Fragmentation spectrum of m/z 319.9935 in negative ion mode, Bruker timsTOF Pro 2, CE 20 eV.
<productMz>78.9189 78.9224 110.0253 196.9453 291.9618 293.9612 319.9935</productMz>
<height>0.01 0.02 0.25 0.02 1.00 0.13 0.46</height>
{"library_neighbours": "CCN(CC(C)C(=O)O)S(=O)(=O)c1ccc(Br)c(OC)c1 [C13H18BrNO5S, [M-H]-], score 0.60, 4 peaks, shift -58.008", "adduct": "[M-H]-", "neutral_mass": "321.0001", "formula": "C14H12BrNO3", "precursor_ion": "C14H11BrNO3-", "fragments": "291.9618 C12H7BrNO3-, 110.0253 C5H4NO2-", "neutral_losses": "C2H4 (ethylene) to 291.9618", "smiles": "O=C(NC1CCOc2c(Br)cccc21)c1ccoc1"}
